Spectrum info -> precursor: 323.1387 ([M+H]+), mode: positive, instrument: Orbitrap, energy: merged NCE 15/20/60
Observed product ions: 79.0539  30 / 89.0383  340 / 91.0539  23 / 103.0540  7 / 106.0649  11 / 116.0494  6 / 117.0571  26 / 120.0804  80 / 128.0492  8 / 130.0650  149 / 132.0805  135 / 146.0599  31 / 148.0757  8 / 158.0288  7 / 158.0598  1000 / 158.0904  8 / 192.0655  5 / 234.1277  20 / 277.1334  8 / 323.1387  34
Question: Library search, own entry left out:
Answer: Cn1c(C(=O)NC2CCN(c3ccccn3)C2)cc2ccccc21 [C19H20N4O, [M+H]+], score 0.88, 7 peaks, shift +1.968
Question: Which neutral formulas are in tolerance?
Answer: C9H16F2N8O3 (+0.3 ppm), C11H19F5N2O3 (-0.5 ppm), C19H18N2O3 (-1.0 ppm), C14H27ClN2S2 (+3.1 ppm), C13H24Cl2N4O (-4.0 ppm); 24 CHNOPSFCl formulas within 5 ppm
Question: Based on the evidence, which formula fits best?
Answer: C19H18N2O3
Question: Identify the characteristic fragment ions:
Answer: 120.0804 = phenylalanine immonium, 91.0539 = benzyl/tropylium
Question: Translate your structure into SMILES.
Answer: c1ccc2c(c1)cc(C(=O)NC(Cc1ccccc1)C(=O)O)n2C
Question: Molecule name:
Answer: EiM08-36801
